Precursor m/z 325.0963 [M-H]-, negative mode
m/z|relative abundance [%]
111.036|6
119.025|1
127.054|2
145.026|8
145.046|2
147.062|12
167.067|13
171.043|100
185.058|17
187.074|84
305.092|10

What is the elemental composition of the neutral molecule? C16H14F4N2O
Give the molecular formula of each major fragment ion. 305.092 C16H12F3N2O-, 187.074 C10H10F3-, 185.058 C10H8F3-, 171.043 C9H6F3-, 167.067 C10H9F2-, 147.062 C10H8F-, 145.026 C7H4F3-, 111.036 C5H4FN2-
Putative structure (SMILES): CCC(C(=O)Nc1ccncc1F)c1cccc(C(F)(F)F)c1
MS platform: Bruker timsTOF Pro 2
Collision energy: 40 eV
Collision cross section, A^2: 172.9
